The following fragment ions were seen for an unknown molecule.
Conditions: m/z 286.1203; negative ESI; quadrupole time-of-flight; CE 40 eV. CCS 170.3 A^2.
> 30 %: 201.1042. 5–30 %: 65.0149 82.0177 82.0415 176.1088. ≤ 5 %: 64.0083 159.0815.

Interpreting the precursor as [M-H]- gives M = 286.1203 + 1.0073, i.e. 287.1276 Da.
28 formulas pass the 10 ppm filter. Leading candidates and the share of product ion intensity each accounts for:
C12H18FN3O4 -1.9 ppm, 100%
C15H17N3O3 +2.0 ppm, 100%
C13H14FN7 -6.6 ppm, 100%
Spectrum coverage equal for C15H17N3O3 and C13H14FN7. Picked C15H17N3O3, +2.0 ppm, RDBE 9.
Fragments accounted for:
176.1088 C11H14NO-, loss of C4H2N2O2
159.0815 C11H11O-, loss of C4H5N3O2
82.0415 C3H4N3-, loss of C12H12O3
82.0177 C3H2N2O-, loss of C12H14NO2
65.0149 C3HN2-, loss of C12H15NO3
Identified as [nH]1nc(C(=O)O)cc1NC(=O)CC(C)c1ccccc1C (molecular formula C15H17N3O3).
